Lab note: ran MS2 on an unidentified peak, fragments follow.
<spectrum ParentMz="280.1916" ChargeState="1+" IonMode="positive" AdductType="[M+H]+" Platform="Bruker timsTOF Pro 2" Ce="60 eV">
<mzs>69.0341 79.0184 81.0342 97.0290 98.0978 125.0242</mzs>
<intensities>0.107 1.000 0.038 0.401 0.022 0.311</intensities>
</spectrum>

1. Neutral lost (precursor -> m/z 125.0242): C10H21N
2. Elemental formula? C16H25NO3
3. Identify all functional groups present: carboxylic acid; tertiary amine; furan
4. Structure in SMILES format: CC(C)CC1CCCCCN1Cc1ccc(C(=O)O)o1
